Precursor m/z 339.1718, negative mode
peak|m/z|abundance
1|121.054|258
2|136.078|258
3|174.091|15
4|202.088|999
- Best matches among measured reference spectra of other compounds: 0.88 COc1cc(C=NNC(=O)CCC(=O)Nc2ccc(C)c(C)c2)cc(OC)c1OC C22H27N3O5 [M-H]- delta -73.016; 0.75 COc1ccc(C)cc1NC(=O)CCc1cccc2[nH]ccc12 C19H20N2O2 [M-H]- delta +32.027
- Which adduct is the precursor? [M-H]-
- Formulas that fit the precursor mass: C20H24N2O3 (+1.1 ppm), C10H22F2N8O3 (+2.3 ppm), C17H28N2O3S (-8.8 ppm), C16H20N8O (+9.0 ppm), C8H21F5N8O (+9.5 ppm); 42 CHNOPSFCl formulas within 10 ppm
- Elemental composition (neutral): C20H24N2O3
- Fragment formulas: 202.088 C12H12NO2-, 136.078 C8H10NO-, 121.054 C7H7NO-
- Top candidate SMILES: COc1ccc(C)cc1NC(=O)CCC(=O)NC(C)c1ccccc1
- MS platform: Bruker timsTOF Pro 2
- CE: 20 eV
- CCS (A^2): 184.4
